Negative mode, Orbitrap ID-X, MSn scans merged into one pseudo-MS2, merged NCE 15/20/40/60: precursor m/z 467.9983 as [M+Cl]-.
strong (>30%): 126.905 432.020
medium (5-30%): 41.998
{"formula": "C18H16IN3O2", "smiles": "Ic1cc(C)c2ncc(C(N)=O)c(Nc3cccc(OC)c3)c2c1"}
